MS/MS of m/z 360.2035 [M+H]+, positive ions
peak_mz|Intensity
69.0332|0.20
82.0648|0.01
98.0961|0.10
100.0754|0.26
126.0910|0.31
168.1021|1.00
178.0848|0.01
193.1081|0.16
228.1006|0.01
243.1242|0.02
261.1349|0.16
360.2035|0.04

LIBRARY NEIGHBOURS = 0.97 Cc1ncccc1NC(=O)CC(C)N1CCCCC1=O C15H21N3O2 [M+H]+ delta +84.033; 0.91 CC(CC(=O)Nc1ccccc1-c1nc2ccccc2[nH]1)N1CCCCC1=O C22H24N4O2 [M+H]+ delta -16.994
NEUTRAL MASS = 359.1957
FORMULA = C18H25N5O3
FRAGMENTS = 261.1349 C13H17N4O2+; 193.1081 C9H13N4O+; 168.1021 C9H14NO2+; 126.0910 C7H12NO+; 100.0754 C5H10NO+; 98.0961 C6H12N+; 69.0332 C4H5O+
RDBE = 9
SMILES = Cc1cc2c(c(NC(=O)CC(C)N3CCCCC3=O)nn2C)c(=O)n1C
INSTRUMENT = Orbitrap ID-X
COLLISION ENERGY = merged NCE 15/20/30/60
